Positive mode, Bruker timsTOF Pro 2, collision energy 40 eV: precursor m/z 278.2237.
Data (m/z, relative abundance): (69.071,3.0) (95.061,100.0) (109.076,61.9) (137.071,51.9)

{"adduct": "[M+H]+", "formula": "C16H27N3O", "smiles": "CC(C1CCCCC1)N(C)C(=O)CCc1ccn(C)n1", "name": "N-[(1S)-1-cyclohexylethyl]-N-methyl-3-(1-methyl-1H-pyrazol-3-yl)propanamide"}
